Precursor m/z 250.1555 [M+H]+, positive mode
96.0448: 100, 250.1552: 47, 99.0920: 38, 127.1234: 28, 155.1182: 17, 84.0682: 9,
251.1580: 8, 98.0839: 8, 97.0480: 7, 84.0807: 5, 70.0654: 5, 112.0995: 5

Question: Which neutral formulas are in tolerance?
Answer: C13H19N3O2 (+2.0 ppm), C12H24ClNO2 (-5.4 ppm), C8H20ClN7 (+5.4 ppm); 5 CHNOPSFCl formulas within 10 ppm
Question: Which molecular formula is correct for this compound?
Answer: C13H19N3O2
Question: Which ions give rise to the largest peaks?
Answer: 155.1182 C8H15N2O+; 127.1234 C7H15N2+; 99.0920 C5H11N2+; 98.0839 C5H10N2+; 96.0448 C5H6NO+; 84.0807 C5H10N+; 84.0682 C4H8N2+; 70.0654 C4H8N+
Question: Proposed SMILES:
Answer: CC(Oc1cccnc1)C(=O)N1CCNCC1C
Question: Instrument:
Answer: Bruker timsTOF Pro 2
Question: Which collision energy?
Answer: stepped 20/40/60 eV
Question: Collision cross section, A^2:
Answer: 160.5
